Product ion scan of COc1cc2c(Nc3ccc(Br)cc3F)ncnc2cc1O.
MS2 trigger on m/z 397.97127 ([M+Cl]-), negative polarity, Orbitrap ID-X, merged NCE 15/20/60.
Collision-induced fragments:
[78.91875, 67],
[219.04440, 2],
[247.03928, 9],
[262.06271, 5],
[298.97089, 16],
[326.96596, 45],
[341.98810, 16],
[361.99455, 100]
